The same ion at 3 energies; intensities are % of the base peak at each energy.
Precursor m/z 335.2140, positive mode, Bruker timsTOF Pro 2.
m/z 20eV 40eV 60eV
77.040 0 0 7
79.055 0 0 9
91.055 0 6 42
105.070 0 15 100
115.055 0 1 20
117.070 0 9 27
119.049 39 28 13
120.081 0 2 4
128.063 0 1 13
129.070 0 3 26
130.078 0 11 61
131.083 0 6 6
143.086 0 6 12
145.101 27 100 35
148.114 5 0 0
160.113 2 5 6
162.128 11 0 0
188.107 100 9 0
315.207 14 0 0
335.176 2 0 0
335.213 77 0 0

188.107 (C12H14NO+) is most intense at low collision energy but is overtaken by 105.070 (C8H9+) at high collision energy.
1. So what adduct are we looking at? [M+H]+
2. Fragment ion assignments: 315.207 C19H27N2O2+, 188.107 C12H14NO+, 145.101 C11H13+, 143.086 C11H11+, 130.078 C10H10+, 129.070 C10H9+, 128.063 C7H9FO+, 117.070 C6H10FO+
3. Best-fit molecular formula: C19H27FN2O2
4. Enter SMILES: Cc1ccc(C2CCCN2C(=O)NCC2(CF)CCOCC2)cc1
